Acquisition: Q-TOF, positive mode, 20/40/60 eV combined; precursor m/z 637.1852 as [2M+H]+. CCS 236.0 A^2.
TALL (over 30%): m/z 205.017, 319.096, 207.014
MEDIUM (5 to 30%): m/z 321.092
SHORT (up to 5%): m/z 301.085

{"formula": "C15H15ClN4O2", "smiles": "O=C1CCC(CNC(=O)c2c[nH]nc2-c2cccc(Cl)c2)N1"}
